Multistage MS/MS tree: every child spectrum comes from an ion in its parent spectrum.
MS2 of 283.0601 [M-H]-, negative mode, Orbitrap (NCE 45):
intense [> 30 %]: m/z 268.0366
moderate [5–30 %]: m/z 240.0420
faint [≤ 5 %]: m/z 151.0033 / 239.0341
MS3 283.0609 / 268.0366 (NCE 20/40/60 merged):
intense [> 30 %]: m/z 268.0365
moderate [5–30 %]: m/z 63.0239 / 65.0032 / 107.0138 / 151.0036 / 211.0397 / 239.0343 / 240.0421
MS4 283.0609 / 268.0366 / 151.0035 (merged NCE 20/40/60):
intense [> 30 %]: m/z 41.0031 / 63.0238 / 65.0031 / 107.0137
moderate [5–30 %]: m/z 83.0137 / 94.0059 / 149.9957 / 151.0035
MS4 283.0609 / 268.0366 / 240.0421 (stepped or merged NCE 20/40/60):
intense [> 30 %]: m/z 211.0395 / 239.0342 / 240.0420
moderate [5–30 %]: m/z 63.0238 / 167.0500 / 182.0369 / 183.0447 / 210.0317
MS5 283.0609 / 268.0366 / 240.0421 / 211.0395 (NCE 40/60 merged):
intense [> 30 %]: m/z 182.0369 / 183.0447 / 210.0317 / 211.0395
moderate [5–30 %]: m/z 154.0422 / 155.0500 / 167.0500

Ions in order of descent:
C16H11O5-, minus CH3 gives C15H8O5-, minus CO gives C14H8O4-, minus CHO gives C13H7O3-
Q: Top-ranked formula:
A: C16H12O5
Q: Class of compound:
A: Phenylpropanoids and polyketides > Flavonoids > O-methylated flavonoids
Q: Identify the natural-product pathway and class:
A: Shikimates and Phenylpropanoids; Flavonoids; Flavones
Q: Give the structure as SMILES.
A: COc1ccc(-c2cc(=O)c3c(O)cc(O)cc3o2)cc1
Q: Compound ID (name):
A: acacetin
Q: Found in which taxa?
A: Ginkgo biloba, Carthamus tinctorius, Volkameria inermis, Salvia yosgadensis and 105 more
